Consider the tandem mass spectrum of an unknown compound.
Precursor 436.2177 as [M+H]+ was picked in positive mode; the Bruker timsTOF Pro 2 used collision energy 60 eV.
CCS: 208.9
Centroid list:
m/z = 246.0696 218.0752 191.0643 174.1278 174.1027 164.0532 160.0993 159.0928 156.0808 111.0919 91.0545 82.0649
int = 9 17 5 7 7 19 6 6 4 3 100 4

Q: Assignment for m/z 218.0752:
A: C11H12N3S+
Q: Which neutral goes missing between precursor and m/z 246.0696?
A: C12H18N2
Q: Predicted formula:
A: C24H29N5OS
Q: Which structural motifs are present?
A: amide; tertiary amine; thioether; benzene ring; piperidine
Q: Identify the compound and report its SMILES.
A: Cc1ccc(-n2cnnc2SCC(=O)NC2CCN(Cc3ccccc3)CC2)cc1C
